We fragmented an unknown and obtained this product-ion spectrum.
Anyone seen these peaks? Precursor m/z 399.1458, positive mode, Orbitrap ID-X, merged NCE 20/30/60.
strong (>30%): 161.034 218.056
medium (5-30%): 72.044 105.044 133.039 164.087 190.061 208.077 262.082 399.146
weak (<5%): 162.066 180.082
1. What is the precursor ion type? [M+H]+
2. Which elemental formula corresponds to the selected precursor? C20H20FN4O4+
3. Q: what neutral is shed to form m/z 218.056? C10H12FNO
4. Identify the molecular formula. C20H19FN4O4
5. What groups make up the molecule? amide; benzene ring; pyridine; morpholine; pyrimidine; aryl fluoride
6. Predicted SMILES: Cn1c(=O)c2cc(C(=O)N3CCOC(c4ccccc4F)C3)cnc2n(C)c1=O
